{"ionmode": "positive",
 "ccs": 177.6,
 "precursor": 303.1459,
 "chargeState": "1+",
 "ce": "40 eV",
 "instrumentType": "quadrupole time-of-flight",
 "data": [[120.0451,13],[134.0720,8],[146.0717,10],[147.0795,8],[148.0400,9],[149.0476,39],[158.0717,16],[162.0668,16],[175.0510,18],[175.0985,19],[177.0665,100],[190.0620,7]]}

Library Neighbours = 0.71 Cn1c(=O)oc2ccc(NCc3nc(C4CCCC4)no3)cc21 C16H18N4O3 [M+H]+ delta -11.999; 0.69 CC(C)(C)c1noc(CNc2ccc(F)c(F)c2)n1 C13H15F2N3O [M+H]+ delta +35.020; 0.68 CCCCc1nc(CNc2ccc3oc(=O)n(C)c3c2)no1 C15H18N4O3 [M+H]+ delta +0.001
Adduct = [M+H]+
Formula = C15H18N4O3
Fragments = 177.0665 C9H9N2O2+; 175.0510 C9H7N2O2+; 148.0400 C8H6NO2+; 134.0720 C7H8N3+; 120.0451 C7H6NO+
Groups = aniline nitrogen, benzene ring
Smiles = CC(C)Cc1nc(CNc2ccc3oc(=O)n(C)c3c2)no1
